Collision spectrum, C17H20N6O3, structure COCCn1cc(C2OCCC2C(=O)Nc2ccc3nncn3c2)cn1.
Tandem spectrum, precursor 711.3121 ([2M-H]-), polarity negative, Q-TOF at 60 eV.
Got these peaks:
m/z 91.031 intensidad 4 = C5H3N2-
m/z 133.052 intensidad 17 = C6H5N4-
m/z 133.056 intensidad 3
m/z 355.153 intensidad 100 = C17H19N6O3-
